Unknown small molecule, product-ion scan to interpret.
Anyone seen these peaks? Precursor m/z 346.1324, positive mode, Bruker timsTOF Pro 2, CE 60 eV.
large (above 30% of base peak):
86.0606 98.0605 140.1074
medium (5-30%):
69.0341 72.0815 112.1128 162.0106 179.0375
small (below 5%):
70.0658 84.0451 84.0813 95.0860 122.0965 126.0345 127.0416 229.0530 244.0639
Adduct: [M+H]+
Formula: C18H20ClN3O2
Groups: amide, lactam, benzene ring, pyridine, aryl chloride
Smiles: CC(C)C(C(=O)Nc1ccc2c(Cl)cccc2n1)N1CCCC1=O
